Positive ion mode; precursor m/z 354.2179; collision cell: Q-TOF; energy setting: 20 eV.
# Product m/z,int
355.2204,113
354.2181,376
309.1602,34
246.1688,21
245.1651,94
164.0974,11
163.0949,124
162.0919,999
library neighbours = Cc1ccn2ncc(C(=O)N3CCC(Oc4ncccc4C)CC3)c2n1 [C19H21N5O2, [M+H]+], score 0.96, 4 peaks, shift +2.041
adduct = [M+H]+
formula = C21H27N3O2
fragments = 309.1602 C19H21N2O2+, 245.1651 C15H21N2O+, 162.0919 C10H12NO+
rdbe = 10
smiles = c1nccc(OC2CCN(C(=O)c3ccccc3CN(C)C)CC2)c1C
name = dimethyl[(2-{4-[(3-methylpyridin-4-yl)oxy]piperidine-1-carbonyl}phenyl)methyl]amine
